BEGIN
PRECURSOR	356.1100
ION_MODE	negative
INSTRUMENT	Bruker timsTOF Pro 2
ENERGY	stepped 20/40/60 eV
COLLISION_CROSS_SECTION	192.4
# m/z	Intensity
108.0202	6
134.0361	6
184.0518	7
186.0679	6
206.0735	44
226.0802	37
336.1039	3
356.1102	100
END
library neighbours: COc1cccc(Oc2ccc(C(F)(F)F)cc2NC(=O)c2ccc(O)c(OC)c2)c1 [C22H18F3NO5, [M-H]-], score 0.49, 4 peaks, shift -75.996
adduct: [M-H]-
formula: C15H18ClF2N5O
fragments: 206.0735 C10H9FN3O-; 186.0679 C10H8N3O-; 134.0361 C6H4N3O-; 108.0202 C4H2N3O-
smiles: Cc1c(Cl)c(C(=O)Nc2cc(C3CCC(F)(F)CC3)n[nH]2)nn1C
name: 4-chloro-N-[3-(4,4-difluorocyclohexyl)-1H-pyrazol-5-yl]-1,5-dimethyl-1H-pyrazole-3-carboxamide
